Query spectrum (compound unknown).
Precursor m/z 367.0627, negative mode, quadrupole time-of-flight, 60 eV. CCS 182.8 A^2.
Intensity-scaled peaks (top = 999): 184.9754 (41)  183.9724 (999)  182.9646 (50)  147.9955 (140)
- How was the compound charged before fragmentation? [M-H]-
- So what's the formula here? C17H18Cl2N2O3
- Putative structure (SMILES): O=C(c1[nH]c2ccc(Cl)cc2c1Cl)N1CCOC2(CCOCC2)C1
- Give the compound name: 4-(3,5-dichloro-1H-indole-2-carbonyl)-1,9-dioxa-4-azaspiro[5.5]undecane
